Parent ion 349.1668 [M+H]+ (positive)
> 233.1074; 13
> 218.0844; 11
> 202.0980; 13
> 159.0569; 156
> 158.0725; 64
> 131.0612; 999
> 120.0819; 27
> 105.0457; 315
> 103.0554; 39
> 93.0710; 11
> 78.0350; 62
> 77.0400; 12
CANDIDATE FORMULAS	C20H20N4O2 (+2.6 ppm), C20H28OS2 (+3.9 ppm), C9H26ClFN8OS (-7.9 ppm), C14H25ClN4O4 (+8.9 ppm), C18H19F3N4 (+9.6 ppm); 60 CHNOPSFCl formulas within 10 ppm
FORMULA	C20H20N4O2
FRAGMENTS	159.0569 C9H7N2O+, 158.0725 C9H8N3+, 131.0612 C8H7N2+
GROUPS	amide, lactam, benzene ring, pyridine, piperazine, imidazole
SMILES	Cc1ccccc1C1C(=O)NCCN1C(=O)Cc1cn2ccccc2n1
INSTRUMENT	Bruker timsTOF Pro 2
COLLISION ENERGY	60 eV
CCS	182.7
